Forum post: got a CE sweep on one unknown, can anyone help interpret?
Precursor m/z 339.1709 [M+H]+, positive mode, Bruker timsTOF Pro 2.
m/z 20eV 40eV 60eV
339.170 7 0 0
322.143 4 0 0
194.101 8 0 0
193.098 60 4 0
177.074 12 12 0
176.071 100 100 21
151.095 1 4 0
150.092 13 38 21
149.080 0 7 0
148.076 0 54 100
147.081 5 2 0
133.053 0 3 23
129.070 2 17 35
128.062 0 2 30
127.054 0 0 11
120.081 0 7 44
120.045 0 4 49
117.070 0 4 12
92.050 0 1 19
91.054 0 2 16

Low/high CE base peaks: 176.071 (C10H10NO2+) / 148.076 (C9H10NO+).
fragments: 193.098 C10H13N2O2+, 176.071 C10H10NO2+, 150.092 C9H12NO+, 148.076 C9H10NO+, 133.053 C8H7NO+, 129.070 C10H9+, 128.062 C10H8+, 127.054 C10H7+
formula: C20H22N2O3
smiles: CN1CCOc2ccc(C(=O)NC3c4ccccc4CCC3O)cc21
